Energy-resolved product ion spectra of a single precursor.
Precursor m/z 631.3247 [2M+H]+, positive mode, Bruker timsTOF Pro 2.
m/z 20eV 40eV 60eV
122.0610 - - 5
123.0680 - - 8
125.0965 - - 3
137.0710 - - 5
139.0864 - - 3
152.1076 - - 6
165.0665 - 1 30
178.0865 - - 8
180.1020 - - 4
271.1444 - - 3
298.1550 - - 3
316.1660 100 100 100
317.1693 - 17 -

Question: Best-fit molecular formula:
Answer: C17H21N3O3
Question: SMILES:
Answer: Cc1cc(CNC(=O)c2noc3c2CC(C)(C)CC3)cc(=O)[nH]1
